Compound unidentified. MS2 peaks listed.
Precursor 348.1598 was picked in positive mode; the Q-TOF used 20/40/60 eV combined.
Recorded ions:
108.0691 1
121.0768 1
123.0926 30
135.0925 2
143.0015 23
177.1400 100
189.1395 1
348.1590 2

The [M+H]+ assignment implies a neutral mass of 348.1598 - 1.0073 = 347.1525 Da.
Candidates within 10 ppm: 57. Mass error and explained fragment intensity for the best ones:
C15H21N7OS -0.9 ppm, 100%
C9H20F3N7O4 -1.0 ppm, 100%
C17H22ClN5O +3.6 ppm, 100%
Explained-intensity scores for C17H22ClN5O and C15H21N7OS are indistinguishable; the molecular formula is C17H22ClN5O (+3.6 ppm, RDBE 9).
Consistent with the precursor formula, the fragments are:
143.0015 C5H4ClN2O+, loss of C12H19N3
123.0926 C7H11N2+, loss of C10H12ClN3O
Each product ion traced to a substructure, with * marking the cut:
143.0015 *C(=O)c1nn(C)cc1Cl
123.0926 *c1nccn1CC1CC1
The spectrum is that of 4-chloro-3-{2-[1-(cyclopropylmethyl)-1H-imidazol-2-yl]-3,3-dimethylazetidine-1-carbonyl}-1-methyl-1H-pyrazole, C17H22ClN5O, SMILES Cn1cc(Cl)c(C(=O)N2CC(C)(C)C2c2nccn2CC2CC2)n1.
